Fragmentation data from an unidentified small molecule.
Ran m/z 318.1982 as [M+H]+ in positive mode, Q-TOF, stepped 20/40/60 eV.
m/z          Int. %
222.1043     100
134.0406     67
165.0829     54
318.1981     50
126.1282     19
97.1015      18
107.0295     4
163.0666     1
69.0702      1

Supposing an [M+H]+ ion, M works out to 318.1982 - 1.0073 = 317.1909 Da.
Neutral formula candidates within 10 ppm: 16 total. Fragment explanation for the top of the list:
C18H24FN3O +1.8 ppm, 99%
C8H22F3N9O +3.1 ppm, 73%
C8H25F2N9S -3.9 ppm, 35%
C11H21F2N9 +6.7 ppm, 37%
C13H27N5O2S +7.5 ppm, 15%
The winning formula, C18H24FN3O, shows a +1.8 ppm deviation and RDBE 8.
Fragment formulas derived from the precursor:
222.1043 C11H13FN3O+, loss of C7H12
165.0829 C9H10FN2+, loss of C9H15NO
134.0406 C8H5FN+, loss of C10H20N2O
126.1282 C8H16N+, loss of C10H9FN2O
107.0295 C7H4F+, loss of C11H21N3O
97.1015 C7H13+, loss of C11H12FN3O
Likely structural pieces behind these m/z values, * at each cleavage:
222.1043 *NCC(=O)N(C)Cc1cc(C#N)ccc1F
165.0829 *N(C)Cc1cc(C#N)ccc1F
134.0406 *Cc1cc(C#N)ccc1F
126.1282 *CNC1CCCCC1C
Verdict: CC1CCCCC1NCC(=O)N(C)Cc1cc(C#N)ccc1F (formula C18H24FN3O).
